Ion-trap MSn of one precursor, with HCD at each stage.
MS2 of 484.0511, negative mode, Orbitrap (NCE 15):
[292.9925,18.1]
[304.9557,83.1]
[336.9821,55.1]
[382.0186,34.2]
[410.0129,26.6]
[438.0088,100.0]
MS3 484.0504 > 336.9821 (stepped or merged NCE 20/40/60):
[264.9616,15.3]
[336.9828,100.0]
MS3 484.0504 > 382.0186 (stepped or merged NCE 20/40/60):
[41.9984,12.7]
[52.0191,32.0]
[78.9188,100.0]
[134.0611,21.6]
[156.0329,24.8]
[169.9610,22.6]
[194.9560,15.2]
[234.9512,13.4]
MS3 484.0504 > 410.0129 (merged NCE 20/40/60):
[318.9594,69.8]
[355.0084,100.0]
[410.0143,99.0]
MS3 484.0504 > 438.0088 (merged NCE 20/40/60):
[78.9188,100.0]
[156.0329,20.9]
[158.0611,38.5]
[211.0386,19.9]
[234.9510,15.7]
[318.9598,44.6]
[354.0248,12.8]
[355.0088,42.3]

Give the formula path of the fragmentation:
C22H19BrN3O5- -(C9H9NO)-> C13H10BrN2O4-
C22H19BrN3O5- -(C4H6O3)-> C18H13BrN3O2-
C22H19BrN3O5- -(C3H6O2)-> C19H13BrN3O3-
C22H19BrN3O5- -(C2H6O)-> C20H13BrN3O4-
Adduct: [M-H]-
Formula: C22H20BrN3O5
Smiles: CCOC(=O)c1nn(-c2cccc(Br)c2)c(=O)cc1OCC(=O)NCc1ccccc1
